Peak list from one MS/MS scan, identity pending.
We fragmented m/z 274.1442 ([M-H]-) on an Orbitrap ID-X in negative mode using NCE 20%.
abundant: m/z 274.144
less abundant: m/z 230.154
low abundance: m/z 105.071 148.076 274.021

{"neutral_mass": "275.1521", "precursor_ion": "C16H20NO3-", "fragments": "230.154 C15H20NO-", "neutral_losses": "CO2 (carbon dioxide) to 230.154", "formula": "C16H21NO3", "rdbe": "7", "groups": "carboxylic acid, amide, benzene ring, piperidine", "smiles": "Cc1cccc(C(=O)N2CCC(CC(=O)O)CC2)c1C"}
